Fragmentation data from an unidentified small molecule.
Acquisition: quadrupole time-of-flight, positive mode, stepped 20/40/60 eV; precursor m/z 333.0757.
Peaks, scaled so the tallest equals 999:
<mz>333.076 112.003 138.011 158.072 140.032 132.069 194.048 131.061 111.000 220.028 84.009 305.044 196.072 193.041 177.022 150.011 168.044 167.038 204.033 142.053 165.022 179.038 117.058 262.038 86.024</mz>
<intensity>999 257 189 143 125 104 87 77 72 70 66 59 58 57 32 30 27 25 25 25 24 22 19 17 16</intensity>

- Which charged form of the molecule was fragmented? [M+H]+
- Mass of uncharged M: 332.0676
- Formula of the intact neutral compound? C15H13ClN4O3
- How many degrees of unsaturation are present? 11
- Functional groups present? amide; benzene ring; pyrazole; aryl chloride
- Translate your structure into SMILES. c1(C(=O)Nc2cnn(-c3ccccc3Cl)c2)cc(OCC)no1
